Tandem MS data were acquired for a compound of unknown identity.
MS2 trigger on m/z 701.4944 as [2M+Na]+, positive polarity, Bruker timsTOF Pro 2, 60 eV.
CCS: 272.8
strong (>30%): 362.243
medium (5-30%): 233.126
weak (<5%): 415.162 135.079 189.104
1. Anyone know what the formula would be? C18H33N3O3
2. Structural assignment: CCCC1CN(C(=O)NC2CCCC(C(=O)NC(C)C)C2)CCO1
